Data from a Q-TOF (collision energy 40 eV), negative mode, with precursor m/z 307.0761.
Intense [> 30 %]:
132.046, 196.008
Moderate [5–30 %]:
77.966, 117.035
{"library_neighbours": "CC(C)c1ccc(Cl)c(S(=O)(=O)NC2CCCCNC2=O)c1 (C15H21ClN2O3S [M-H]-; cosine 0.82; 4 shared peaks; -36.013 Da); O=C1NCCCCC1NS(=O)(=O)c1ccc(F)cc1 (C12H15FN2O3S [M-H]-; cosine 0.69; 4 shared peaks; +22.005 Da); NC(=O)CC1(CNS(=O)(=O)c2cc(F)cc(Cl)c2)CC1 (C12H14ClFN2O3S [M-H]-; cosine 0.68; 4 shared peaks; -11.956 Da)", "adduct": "[M-H]-", "neutral_mass": "308.0831", "formula": "C14H16N2O4S", "smiles": "CC1NC(=O)CCC1NS(=O)(=O)c1cccc2ccoc12"}
